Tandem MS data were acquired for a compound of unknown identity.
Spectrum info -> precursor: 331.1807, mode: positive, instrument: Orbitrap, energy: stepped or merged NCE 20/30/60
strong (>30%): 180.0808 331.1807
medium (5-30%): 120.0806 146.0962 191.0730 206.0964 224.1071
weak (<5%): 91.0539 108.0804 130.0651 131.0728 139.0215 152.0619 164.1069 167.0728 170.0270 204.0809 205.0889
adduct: [M+H]+
formula: C22H22N2O
smiles: Cc1ccc(NCC(O)Cn2c3ccccc3c3ccccc32)cc1
